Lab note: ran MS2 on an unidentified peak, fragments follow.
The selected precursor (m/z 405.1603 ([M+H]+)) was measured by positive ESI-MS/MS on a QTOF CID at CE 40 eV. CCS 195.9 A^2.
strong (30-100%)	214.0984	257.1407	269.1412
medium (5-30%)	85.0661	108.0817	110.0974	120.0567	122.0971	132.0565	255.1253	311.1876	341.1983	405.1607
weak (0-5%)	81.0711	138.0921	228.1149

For [M+H]+ the neutral molecule weighs 405.1603 - 1.0073 = 404.1530.
A 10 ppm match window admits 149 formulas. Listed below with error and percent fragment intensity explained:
C17H29N2O5PS -1.1 ppm, 100%
C18H29ClN2O4S -1.6 ppm, 100%
C19H24N4O4S +3.0 ppm, 100%
Tie-break: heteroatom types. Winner C19H24N4O4S (+3.0 ppm, RDBE 10); runner-up C17H29N2O5PS needs more element kinds.
Annotated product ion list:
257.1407 C14H17N4O+, loss of C5H8O3S
255.1253 C14H15N4O+, loss of C5H10O3S
214.0984 C12H12N3O+, loss of C7H13NO3S
132.0565 C7H6N3+, loss of C12H19NO4S
110.0974 C7H12N+, loss of C12H13N3O4S
108.0817 C7H10N+, loss of C12H15N3O4S
85.0661 C5H9O+, loss of C14H16N4O3S
Fragment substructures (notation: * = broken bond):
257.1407 *N1CC2CCCC2(c2nc(-c3cccnc3)no2)C1
255.1253 *N1CC2CCCC2(c2nc(-c3cccnc3)no2)C1
214.0984 *C1CCCC1(*)c1nc(-c2cccnc2)no1
110.0974 *N1CC2CCCC2(*)C1
Our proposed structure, O=S(=O)(C1CCOCC1)N1CC2CCCC2(c2nc(-c3cccnc3)no2)C1, matches the formula C19H24N4O4S.
